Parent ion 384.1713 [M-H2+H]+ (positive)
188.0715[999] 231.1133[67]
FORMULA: C24H23N3O2
FRAGMENTS: 231.1133 C13H15N2O2+, 188.0715 C11H10NO2+
SMILES: O=C1CCCN1c1ccc(C(=O)N2CCn3cccc3C2c2ccccc2)cc1
NAME: 1-(4-{1-phenyl-1H,2H,3H,4H-pyrrolo[1,2-a]pyrazine-2-carbonyl}phenyl)pyrrolidin-2-one
INSTRUMENT: Bruker timsTOF Pro 2
COLLISION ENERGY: 20 eV
CCS: 193.2
